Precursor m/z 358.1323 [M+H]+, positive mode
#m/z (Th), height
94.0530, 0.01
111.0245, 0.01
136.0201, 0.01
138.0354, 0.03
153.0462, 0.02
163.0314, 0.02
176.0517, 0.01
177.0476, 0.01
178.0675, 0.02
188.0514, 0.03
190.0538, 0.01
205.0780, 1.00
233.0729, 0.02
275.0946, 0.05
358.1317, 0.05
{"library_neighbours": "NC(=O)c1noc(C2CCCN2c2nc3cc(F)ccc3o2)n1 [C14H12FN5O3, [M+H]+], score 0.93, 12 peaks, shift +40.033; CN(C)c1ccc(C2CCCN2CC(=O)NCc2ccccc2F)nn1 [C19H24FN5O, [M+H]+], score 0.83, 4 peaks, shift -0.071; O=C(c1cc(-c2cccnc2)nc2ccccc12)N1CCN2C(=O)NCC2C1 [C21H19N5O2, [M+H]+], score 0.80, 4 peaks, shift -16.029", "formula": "C17H16FN5O3", "fragments": "275.0946 C13H12FN4O2+, 205.0780 C11H10FN2O+", "rdbe": "12", "groups": "amide; benzene ring; pyrrolidine; aryl fluoride", "smiles": "O=C(NC1CC1)c1noc(C2CCCN2c2nc3cc(F)ccc3o2)n1", "instrument": "Bruker timsTOF Pro 2", "collision_energy": "20/40/60 eV combined", "ccs": "183.7"}
